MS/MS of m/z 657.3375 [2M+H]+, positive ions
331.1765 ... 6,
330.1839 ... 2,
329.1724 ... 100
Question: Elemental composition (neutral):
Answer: C16H20N6O2
Question: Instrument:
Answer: Bruker timsTOF Pro 2
Question: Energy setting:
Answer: 20 eV
Question: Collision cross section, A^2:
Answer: 252.9
